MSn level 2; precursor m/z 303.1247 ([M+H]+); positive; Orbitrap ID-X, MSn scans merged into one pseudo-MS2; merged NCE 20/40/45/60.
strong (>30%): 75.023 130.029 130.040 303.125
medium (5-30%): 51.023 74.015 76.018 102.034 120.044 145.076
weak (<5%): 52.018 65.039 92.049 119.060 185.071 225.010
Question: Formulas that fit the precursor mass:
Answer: C10H16ClFN8 (+1.2 ppm), C18H14N4O (+2.2 ppm), C12H24F2O2S2 (-3.8 ppm), C8H15FN10S (-3.9 ppm), C14H22O5S (-4.5 ppm); 24 CHNOPSFCl formulas within 5 ppm
Question: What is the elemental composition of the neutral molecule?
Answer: C18H14N4O
Question: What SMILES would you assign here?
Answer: N#Cc1cccc(C(=O)N2CC(n3cnc4ccccc43)C2)c1
